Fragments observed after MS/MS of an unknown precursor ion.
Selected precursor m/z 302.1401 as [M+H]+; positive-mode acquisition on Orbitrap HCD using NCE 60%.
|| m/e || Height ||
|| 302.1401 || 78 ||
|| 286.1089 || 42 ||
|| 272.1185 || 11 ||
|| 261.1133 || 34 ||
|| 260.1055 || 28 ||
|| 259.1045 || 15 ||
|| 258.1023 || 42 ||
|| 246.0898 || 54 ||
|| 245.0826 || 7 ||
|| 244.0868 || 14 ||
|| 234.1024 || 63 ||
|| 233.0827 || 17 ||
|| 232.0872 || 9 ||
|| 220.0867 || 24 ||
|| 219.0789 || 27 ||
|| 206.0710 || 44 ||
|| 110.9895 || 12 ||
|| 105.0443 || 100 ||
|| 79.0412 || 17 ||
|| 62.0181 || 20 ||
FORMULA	C18H15N5
SMILES	Cc1cc(C)n(-c2nc(-c3cccnc3)nc3ccccc23)n1
